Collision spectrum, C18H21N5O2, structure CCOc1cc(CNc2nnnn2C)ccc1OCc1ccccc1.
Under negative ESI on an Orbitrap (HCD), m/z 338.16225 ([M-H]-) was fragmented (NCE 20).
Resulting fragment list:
Tall (> 30 %):
42.00925
Medium (5–30 %):
246.09845 [C11H12N5O2-],247.10645 [C11H13N5O2-],338.16104 [C18H20N5O2-]
Short (≤ 5 %):
213.06883
